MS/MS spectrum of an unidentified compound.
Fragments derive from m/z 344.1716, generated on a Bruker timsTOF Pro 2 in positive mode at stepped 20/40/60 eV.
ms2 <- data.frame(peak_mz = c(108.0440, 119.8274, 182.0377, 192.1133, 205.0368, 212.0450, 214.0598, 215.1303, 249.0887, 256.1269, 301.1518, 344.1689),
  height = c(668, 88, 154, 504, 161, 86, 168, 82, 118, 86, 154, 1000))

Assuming [M+H]+, subtracting the adduct gives 344.1716 - 1.0073 = 343.1643 Da for the neutral.
The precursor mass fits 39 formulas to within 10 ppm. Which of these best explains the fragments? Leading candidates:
C17H21N5O3 -0.3 ppm, 87%
C12H22ClN9O +2.2 ppm, 87%
C11H22N9O2P +2.7 ppm, 85%
C14H22FN5O4 -3.7 ppm, 80%
C15H20F3N5O +6.8 ppm, 84%
Tied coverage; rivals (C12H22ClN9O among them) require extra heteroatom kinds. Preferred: C17H21N5O3, -0.3 ppm, RDBE 10.
Key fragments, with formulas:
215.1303 C12H15N4+, loss of C5H7NO3
214.0598 C11H8N3O2+, loss of C6H14N2O
212.0450 C11H6N3O2+, loss of C6H16N2O
192.1133 C10H14N3O+, loss of C7H8N2O2
108.0440 C6H6NO+, loss of C11H16N4O2
Structural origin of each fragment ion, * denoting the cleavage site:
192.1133 *C1CCC(=O)N(C)C1c1ccnn1C
108.0440 *c1cc(C2CC2)no1
It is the C17H21N5O3 compound drawn as CN1C(=O)CCC(NC(=O)c2cc(C3CC3)no2)C1c1ccnn1C.
